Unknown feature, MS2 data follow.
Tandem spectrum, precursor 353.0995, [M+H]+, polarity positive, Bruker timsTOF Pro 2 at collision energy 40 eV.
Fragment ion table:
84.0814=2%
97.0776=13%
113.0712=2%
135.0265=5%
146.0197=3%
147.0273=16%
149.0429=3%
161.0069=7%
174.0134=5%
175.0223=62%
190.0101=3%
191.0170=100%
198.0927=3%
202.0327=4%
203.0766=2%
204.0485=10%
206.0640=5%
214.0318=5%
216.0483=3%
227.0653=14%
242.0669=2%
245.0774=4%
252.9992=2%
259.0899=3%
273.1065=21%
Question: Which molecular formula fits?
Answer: C16H20N2O3S2
Question: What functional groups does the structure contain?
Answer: amide, secondary amine, benzene ring, pyrrolidine, thiophene
Question: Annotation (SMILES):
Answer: CN(C(=O)c1sc2ccccc2c1CS(C)(=O)=O)C1CCNC1
Question: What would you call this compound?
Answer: 3-(methanesulfonylmethyl)-N-methyl-N-(pyrrolidin-3-yl)-1-benzothiophene-2-carboxamide
